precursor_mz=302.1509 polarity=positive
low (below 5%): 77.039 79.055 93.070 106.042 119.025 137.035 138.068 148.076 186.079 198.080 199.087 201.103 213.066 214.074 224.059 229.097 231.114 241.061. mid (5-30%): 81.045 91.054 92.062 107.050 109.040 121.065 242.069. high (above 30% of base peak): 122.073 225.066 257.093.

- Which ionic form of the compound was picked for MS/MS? [M+H]+
- Formula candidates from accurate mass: C16H19N3O3 (+3.3 ppm), C8H24ClN7OS (-5.1 ppm), C13H23ClF3NO (+5.3 ppm), C11H25FNO5P (-6.0 ppm), C9H24FN5OS2 (+9.9 ppm); 30 CHNOPSFCl formulas within 10 ppm
- Which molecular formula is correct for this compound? C16H19N3O3
- Assign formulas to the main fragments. 257.093 C14H13N2O3+, 225.066 C13H9N2O2+, 122.073 C6H8N3+
- List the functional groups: methoxy; urea; benzene ring; pyridine
- Give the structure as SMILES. CCNC(=O)Nc1ccc(Oc2ccc(C)cc2OC)nc1
- MS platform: Bruker timsTOF Pro 2
- Collision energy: 40 eV
- CCS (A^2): 176.8
